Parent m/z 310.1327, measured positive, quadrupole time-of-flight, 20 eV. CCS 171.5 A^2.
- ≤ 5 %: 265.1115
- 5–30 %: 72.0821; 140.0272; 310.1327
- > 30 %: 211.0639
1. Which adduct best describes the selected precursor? [M+H]+
2. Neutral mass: 309.1244
3. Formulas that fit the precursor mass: C12H21ClFN3O3 (-0.4 ppm), C15H20ClN3O2 (+3.3 ppm), C21H15N3 (-3.8 ppm), C8H16F5N5O2 (+9.7 ppm); 35 CHNOPSFCl formulas within 10 ppm
4. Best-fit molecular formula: C15H20ClN3O2
5. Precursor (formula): C15H21ClN3O2+
6. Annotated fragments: 211.0639 C10H12ClN2O+, 140.0272 C7H7ClN+, 72.0821 C4H10N+
7. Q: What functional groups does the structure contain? amide; lactam; primary amine; benzene ring; aryl chloride
8. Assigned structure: CC(C)C(N)C(=O)NC1CCN(c2ccccc2Cl)C1=O
